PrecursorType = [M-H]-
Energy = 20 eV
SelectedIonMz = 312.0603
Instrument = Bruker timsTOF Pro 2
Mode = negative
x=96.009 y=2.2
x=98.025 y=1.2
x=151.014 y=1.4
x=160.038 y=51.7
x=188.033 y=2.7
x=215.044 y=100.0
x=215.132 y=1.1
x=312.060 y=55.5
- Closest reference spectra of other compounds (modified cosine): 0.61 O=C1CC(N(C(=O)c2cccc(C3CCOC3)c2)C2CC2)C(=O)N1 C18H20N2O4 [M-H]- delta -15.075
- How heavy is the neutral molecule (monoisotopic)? 313.0674
- Possible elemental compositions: C13H10F3N3O3 (+0.5 ppm), C7H16Cl2F3N5O (-2.6 ppm), C10H20ClN3O2S2 (-3.1 ppm), C8H13F2N5O4S (+6.2 ppm), C9H15NO11 (+9.8 ppm); 63 CHNOPSFCl formulas within 10 ppm
- Which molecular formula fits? C13H10F3N3O3
- Title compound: 2-(3,6-dioxo-1,2,3,6-tetrahydropyridazin-1-yl)-N-[3-(trifluoromethyl)phenyl]acetamide
- Annotation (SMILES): O=C(Cn1[nH]c(=O)ccc1=O)Nc1cccc(C(F)(F)F)c1
